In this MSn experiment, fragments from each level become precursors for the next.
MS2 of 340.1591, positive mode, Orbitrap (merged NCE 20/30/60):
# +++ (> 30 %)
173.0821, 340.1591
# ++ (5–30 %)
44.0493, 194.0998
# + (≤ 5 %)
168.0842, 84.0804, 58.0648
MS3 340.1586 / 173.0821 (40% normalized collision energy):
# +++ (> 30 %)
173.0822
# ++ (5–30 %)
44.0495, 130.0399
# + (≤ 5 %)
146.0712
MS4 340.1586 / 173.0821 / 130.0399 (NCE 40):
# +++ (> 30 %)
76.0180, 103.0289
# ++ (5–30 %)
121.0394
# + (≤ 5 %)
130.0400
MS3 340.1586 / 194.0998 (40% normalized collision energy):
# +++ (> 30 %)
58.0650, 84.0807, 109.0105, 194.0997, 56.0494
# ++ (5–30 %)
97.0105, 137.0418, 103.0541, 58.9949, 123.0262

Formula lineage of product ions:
C18H22N5S+, minus C9H13NS gives C9H9N4+, minus C2H5N gives C7H4N3+
C18H22N5S+, minus C7H6N4 gives C11H16NS+
1. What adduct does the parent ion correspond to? [M+H]+
2. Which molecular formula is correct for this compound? C18H21N5S
3. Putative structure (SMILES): c1csc(C2CCN(CCNc3ncnc4cnccc34)CC2)c1
